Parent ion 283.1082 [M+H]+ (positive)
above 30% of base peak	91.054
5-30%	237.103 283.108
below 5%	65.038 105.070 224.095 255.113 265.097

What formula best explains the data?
C16H14N2O3
Formula, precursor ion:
C16H15N2O3+
Top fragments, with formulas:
265.097 C16H13N2O2+, 255.113 C15H15N2O2+, 237.103 C15H13N2O+, 91.054 C7H7+
Which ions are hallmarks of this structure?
91.054 = benzyl/tropylium
Is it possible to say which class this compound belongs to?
Benzopyrazoles / Indazoles
Output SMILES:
c1ccc(Cn2nc(OCC(=O)O)c3ccccc32)cc1
Proper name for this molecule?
bendazac
Instrument:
Orbitrap ID-X
Which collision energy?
merged NCE 20/30/60
